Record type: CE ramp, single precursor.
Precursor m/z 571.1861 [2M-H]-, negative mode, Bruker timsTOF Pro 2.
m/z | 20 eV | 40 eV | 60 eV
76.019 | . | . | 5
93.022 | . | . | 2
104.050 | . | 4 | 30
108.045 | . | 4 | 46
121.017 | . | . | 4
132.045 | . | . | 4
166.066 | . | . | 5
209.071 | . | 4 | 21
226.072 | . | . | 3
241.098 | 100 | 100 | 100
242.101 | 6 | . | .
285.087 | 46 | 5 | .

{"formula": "C15H14N2O4", "smiles": "COc1ccc(C(=O)NC(C(=O)O)c2ccccc2)cn1"}
